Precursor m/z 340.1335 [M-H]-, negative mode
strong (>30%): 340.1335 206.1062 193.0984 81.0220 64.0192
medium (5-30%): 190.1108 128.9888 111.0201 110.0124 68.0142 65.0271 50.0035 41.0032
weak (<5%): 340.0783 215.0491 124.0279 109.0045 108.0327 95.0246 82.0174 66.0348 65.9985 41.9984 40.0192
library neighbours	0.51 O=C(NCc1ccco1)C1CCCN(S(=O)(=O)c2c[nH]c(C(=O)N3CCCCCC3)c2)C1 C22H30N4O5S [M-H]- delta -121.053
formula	C15H23N3O4S
smiles	O=C(NC1CCCCC1)c1cc(S(=O)(=O)N2CCOCC2)c[nH]1
instrument	Orbitrap ID-X, MSn scans merged into one pseudo-MS2
collision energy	merged NCE 20/40/60
